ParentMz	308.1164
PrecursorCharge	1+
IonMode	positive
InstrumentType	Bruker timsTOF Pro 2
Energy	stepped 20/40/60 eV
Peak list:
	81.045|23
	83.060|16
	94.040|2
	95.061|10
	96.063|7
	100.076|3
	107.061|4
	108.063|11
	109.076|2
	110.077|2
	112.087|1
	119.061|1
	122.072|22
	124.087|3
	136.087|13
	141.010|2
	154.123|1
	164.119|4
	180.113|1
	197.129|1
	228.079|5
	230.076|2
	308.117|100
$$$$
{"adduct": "[M+H]+", "formula": "C15H18ClN3O2", "smiles": "OC(COc1ccccc1Cl)CN1CCn2cncc2C1", "name": "1-(2-chlorophenoxy)-3-{5H,6H,7H,8H-imidazo[1,5-a]pyrazin-7-yl}propan-2-ol"}
